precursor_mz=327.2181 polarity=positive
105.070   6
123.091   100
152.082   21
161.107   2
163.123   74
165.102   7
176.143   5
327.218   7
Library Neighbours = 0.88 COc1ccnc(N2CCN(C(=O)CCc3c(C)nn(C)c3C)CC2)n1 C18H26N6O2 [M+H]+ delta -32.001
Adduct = [M+H]+
Neutral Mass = 326.2107
Formula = C19H26N4O
Fragments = 165.102 C9H13N2O+; 163.123 C10H15N2+; 123.091 C7H11N2+; 105.070 C8H9+
Groups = amide, aniline nitrogen, benzene ring, piperazine, pyrazole
Smiles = Cc1n[nH]c(C)c1C(C)CC(=O)N1CCN(c2ccccc2)CC1
Instrument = Orbitrap ID-X
Collision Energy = 30% (normalized)
